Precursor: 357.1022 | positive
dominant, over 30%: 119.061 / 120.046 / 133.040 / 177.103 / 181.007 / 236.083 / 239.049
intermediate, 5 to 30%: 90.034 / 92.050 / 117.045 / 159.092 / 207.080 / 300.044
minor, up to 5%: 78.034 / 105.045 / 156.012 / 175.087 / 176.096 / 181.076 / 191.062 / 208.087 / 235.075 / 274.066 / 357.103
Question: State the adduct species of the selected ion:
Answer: [M+H]+
Question: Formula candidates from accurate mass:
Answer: C17H16N4O3S (+1.7 ppm), C11H19Cl2FN6O2 (+5.2 ppm), C14H20N4O3S2 (-7.7 ppm); 115 CHNOPSFCl formulas within 10 ppm
Question: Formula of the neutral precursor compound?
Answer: C17H16N4O3S
Question: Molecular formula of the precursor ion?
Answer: C17H17N4O3S+
Question: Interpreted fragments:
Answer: 181.007 C7H5N2O2S+; 133.040 C7H5N2O+; 120.046 C7H6NO+
Question: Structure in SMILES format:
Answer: C=CCNC(=O)c1ccccc1NS(=O)(=O)c1c[nH]c2ncccc12
Question: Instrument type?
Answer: Bruker timsTOF Pro 2
Question: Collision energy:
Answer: 20/40/60 eV combined
Question: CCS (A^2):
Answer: 178.0
